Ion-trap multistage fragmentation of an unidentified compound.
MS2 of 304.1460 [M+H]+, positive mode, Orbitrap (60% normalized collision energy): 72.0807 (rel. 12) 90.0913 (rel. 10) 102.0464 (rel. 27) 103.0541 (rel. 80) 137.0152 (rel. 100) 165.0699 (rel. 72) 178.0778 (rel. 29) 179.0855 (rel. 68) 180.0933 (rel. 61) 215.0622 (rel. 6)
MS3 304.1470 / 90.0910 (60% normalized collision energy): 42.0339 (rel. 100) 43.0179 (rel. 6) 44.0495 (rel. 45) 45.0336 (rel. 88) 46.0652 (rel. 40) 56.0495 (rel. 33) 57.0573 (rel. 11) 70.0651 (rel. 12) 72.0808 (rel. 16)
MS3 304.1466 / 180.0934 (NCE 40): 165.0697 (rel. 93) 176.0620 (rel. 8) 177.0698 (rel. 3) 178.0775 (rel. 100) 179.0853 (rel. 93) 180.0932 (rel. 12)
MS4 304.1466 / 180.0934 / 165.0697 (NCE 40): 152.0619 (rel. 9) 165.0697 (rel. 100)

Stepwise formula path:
C18H23ClNO+, minus C14H11Cl gives C4H12NO+
C18H23ClNO+, minus C4H11ClNO gives C14H12+, minus CH3 gives C13H9+
formula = C18H22ClNO
smiles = CN(C)CCOC(C)(c1ccccc1)c1ccc(Cl)cc1
name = Chlorphenoxamine
